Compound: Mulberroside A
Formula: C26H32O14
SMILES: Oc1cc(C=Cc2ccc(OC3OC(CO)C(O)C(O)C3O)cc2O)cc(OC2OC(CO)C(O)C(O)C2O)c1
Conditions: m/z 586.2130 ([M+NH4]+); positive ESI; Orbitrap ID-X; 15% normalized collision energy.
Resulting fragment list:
145.0497 (5, C6H9O4+), 163.0604 (3, C6H11O5+), 227.0707 (3, C14H11O3+), 245.0811 (100, C14H13O4+), 257.0808 (2, C15H13O4+), 269.0811 (2, C16H13O4+), 287.0920 (3, C16H15O5+), 325.1132 (2), 371.1131 (2, C20H19O7+), 389.1234 (2, C20H21O8+), 407.1342 (58, C20H23O9+)
